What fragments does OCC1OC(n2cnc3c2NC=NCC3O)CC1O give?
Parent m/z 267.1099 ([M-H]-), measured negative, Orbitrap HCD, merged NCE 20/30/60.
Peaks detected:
strong (>30%): 133.0516 151.0624
medium (5-30%): 106.0406 177.0782 267.1099
weak (<5%): 59.0133 92.0250 118.0407
